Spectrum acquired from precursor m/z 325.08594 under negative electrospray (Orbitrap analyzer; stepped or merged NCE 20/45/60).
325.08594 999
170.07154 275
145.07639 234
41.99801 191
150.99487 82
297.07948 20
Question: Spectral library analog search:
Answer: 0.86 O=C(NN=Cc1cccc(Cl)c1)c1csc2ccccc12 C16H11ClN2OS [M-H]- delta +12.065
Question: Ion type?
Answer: [M-H]-
Question: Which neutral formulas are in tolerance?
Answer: C8H16F5N4O2P (+0.3 ppm), C17H15ClN4O (-0.7 ppm), C8H17F3N2O8 (-1.5 ppm), C15H19O6P (+4.0 ppm); 37 CHNOPSFCl formulas within 5 ppm
Question: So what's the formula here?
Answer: C17H15ClN4O
Question: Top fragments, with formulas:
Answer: 170.07154 C10H8N3-; 145.07639 C9H9N2-; 41.99801 CNO-
Question: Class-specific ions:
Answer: 41.99801 = cyanate
Question: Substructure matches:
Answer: amide, benzene ring, pyridine, imidazole, aryl chloride
Question: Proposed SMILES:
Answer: Cc1ccc2nc(C)c(C(=O)NN=Cc3cccc(Cl)c3)n2c1
Question: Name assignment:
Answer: N'-(3-chlorobenzylidene)-2,6-dimethylimidazo[1,2-a]pyridine-3-carbohydrazide
